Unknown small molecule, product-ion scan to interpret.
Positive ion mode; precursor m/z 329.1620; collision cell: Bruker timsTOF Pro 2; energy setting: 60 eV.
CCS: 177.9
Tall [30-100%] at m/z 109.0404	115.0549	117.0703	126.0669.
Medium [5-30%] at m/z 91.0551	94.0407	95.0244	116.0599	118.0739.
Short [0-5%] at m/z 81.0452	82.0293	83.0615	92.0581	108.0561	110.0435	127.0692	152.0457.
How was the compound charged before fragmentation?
[M+H]+
Give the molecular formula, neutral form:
C17H20N4O3
Enter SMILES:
COc1nccc(NC(=O)N(CCO)C2CCc3ccccc32)n1
